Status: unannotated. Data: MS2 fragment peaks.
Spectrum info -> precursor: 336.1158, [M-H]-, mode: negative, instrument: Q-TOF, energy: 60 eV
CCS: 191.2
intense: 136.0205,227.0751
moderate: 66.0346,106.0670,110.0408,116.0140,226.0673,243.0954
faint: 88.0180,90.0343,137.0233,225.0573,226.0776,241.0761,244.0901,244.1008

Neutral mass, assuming [M-H]-: 336.1158 + 1.0073 = 337.1231 Da.
Taking C19H16FN3O2 from the 58 candidates at 10 ppm (+1.3 ppm error, RDBE 13).
Given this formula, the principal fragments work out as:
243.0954 C14H12FN2O-, loss of C5H3NO
227.0751 C14H10FNO-, loss of C5H5N2O
226.0673 C14H9FNO-, loss of C5H6N2O
136.0205 C7H3FNO-, loss of C12H12N2O
116.0140 C7H2NO-, loss of C12H13FN2O
110.0408 C6H5FN-, loss of C13H10N2O2
66.0346 C4H4N-, loss of C15H11FN2O2
The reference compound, O=C(Nc1ccc(F)cc1)c1ccc(CNC(=O)c2ccc[nH]2)cc1, has the formula C19H16FN3O2.
